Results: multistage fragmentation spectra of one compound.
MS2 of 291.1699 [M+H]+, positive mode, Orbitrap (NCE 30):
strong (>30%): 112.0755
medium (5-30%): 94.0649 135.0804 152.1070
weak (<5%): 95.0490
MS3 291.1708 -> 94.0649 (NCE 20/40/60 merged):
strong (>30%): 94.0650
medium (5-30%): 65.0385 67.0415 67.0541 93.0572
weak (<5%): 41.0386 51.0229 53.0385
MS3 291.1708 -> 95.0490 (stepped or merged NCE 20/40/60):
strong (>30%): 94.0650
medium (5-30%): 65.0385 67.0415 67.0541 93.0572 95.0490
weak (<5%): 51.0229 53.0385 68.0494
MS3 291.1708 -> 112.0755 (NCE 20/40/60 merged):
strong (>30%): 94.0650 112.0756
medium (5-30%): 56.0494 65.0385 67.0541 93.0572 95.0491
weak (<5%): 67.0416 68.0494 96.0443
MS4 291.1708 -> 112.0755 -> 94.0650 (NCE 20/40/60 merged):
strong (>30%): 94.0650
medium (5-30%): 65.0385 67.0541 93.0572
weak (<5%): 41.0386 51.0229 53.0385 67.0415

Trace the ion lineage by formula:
C16H23N2O3+ -(C10H15NO3)-> C6H8N+
C16H23N2O3+ -(C10H16N2O2)-> C6H7O+
C16H23N2O3+ -(C10H13NO2)-> C6H10NO+ -(H2O)-> C6H8N+
Proposed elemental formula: C16H22N2O3. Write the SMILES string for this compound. COc1cccc(CCNC(=O)C2CC3OCCC3N2)c1.
